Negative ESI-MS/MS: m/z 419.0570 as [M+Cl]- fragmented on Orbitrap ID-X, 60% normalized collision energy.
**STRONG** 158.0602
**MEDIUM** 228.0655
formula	C20H17ClN2O4
name	Rebamipide methyl ester
smiles	COC(=O)C(Cc1cc(=O)[nH]c2ccccc12)NC(=O)c1ccc(Cl)cc1
